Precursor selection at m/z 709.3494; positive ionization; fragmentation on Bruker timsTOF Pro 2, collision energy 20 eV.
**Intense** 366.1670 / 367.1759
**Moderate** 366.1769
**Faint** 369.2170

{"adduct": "[2M+Na]+", "formula": "C21H21N5", "fragments": "366.1670 C21H21N5Na+"}
